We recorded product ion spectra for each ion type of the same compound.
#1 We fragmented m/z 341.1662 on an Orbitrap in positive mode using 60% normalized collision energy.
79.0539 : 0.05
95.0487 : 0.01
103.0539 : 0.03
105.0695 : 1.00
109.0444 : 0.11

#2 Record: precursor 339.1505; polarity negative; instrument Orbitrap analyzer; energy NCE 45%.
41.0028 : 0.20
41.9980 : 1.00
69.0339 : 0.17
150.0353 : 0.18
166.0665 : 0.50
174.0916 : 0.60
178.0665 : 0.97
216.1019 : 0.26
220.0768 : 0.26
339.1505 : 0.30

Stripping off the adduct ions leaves 340.1589 from 341.1662 as [M+H]+, 340.1578 from 339.1505 as [M-H]-.
Formula	C20H21FN2O2
Fragments	from the [M+H]+ precursor, 109.0444 C7H6F+, 105.0695 C8H9+, 79.0539 C6H7+
Smiles	c1cc(NCC(=O)C2CC(=O)N(Cc3ccc(C)cc3)C2)ccc1F
